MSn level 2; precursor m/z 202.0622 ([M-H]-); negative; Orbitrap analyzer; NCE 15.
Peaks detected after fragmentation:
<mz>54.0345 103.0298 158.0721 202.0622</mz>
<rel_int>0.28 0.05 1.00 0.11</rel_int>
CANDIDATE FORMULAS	C10H9N3O2 (0.0 ppm), C7H13ClF3N (+3.0 ppm), C5H10ClN7 (+4.2 ppm), C5H12F3N3S (-4.6 ppm)
FORMULA	C10H9N3O2
NEUTRAL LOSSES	CO2 (carbon dioxide) to 158.0721
RDBE	8
SMILES	Cn1nc(-c2ccncc2)cc1C(=O)O
